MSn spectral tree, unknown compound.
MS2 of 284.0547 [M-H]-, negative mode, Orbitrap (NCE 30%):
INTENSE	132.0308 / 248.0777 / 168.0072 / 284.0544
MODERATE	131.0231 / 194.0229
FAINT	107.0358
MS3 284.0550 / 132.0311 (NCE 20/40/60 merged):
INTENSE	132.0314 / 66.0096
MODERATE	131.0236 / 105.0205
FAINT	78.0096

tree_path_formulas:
C10H11ClN5O3-, minus C5H9ClO3 gives C5H2N5-
FORMULA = C10H12ClN5O3
CLASS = Purine 2-deoxyribonucleosides
SMILES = Nc1nc(Cl)nc2c1ncn2C1CC(O)C(CO)O1
NAME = Cladribine
